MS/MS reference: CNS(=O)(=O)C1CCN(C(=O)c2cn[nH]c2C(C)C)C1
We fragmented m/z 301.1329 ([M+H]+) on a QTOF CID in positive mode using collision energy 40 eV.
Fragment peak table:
> 30 %: 137.071
5–30 %: 119.061, 109.040, 109.076
≤ 5 %: 122.048, 81.045, 165.070, 166.098, 92.050
Ion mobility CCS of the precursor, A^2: 167.7
